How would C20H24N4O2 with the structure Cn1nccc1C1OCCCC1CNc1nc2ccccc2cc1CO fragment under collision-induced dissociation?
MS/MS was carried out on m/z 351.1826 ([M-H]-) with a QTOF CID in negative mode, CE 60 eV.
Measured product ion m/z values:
tall, > 30 %	143.061
medium, 5–30 %	81.034; 81.045
CCS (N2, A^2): 196.5
